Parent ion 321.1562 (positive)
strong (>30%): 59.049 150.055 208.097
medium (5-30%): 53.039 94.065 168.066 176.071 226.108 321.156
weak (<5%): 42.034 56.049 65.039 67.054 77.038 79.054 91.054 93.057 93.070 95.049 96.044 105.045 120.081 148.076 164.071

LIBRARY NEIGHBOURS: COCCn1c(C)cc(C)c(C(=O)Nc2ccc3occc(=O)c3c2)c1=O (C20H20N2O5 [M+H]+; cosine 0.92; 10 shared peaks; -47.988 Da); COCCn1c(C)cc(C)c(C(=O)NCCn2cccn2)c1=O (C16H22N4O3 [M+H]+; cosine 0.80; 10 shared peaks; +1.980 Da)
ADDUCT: [M+H]+
FORMULA: C15H20N4O4
PRECURSOR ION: C15H21N4O4+
FRAGMENTS: 208.097 C11H14NO3+, 176.071 C10H10NO2+, 150.055 C8H8NO2+, 148.076 C9H10NO+, 120.081 C8H10N+, 94.065 C6H8N+, 59.049 C3H7O+, 42.034 C2H4N+
INSTRUMENT: Orbitrap ID-X, MSn scans merged into one pseudo-MS2
COLLISION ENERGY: stepped or merged NCE 15/20/40/60
